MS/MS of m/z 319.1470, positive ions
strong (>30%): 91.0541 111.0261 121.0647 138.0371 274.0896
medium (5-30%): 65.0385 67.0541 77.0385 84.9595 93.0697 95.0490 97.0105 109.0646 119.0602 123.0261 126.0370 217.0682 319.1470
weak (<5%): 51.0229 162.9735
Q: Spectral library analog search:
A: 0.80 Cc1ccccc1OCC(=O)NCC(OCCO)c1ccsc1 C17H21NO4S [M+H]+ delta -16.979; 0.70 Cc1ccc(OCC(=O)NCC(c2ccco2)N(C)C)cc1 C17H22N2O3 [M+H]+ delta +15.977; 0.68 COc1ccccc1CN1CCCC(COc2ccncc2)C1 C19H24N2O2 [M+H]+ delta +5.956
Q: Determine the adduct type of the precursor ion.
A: [M+H]+
Q: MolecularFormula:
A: C17H22N2O2S
Q: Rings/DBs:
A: 8
Q: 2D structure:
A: Cc1ccccc1OCC(=O)NCC(c1cccs1)N(C)C
Q: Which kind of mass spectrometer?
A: Orbitrap ID-X, MSn scans merged into one pseudo-MS2
Q: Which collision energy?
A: NCE 15/20/40/60 merged
